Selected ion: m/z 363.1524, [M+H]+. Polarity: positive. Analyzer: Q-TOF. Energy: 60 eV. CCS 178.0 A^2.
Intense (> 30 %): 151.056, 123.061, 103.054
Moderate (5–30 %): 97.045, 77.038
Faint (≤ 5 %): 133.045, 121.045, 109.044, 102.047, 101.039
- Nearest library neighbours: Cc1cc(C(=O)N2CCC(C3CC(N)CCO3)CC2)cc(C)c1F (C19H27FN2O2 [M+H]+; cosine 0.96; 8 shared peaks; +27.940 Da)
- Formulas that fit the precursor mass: C19H20F2N2O3 (+2.6 ppm), C22H19FN2O2 (+5.7 ppm), C14H26F4N2S2 (-6.2 ppm); 92 CHNOPSFCl formulas within 10 ppm
- What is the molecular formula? C19H20F2N2O3
- Top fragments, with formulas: 151.056 C9H8FO+, 123.061 C8H8F+, 103.054 C8H7+, 97.045 C6H6F+, 77.038 C6H5+
- Rings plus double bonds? 10
- Structural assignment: O=C(NCCc1ccccc1F)NCCc1cc(F)cc2c1OCOC2
